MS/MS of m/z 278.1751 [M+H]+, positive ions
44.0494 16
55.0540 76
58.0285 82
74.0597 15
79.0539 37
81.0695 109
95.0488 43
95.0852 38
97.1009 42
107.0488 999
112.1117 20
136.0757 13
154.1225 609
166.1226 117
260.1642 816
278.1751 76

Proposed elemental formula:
C16H23NO3
What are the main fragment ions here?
260.1642 C16H22NO2+; 166.1226 C10H16NO+; 154.1225 C9H16NO+; 107.0488 C7H7O+; 95.0488 C6H7O+; 81.0695 C6H9+; 58.0285 C2H4NO+; 55.0540 C4H7+
SMILES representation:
CN(Cc1ccc(O)cc1)C(=O)CC1(O)CCCCC1
MS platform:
Orbitrap ID-X
Energy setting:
stepped or merged NCE 15/20/60
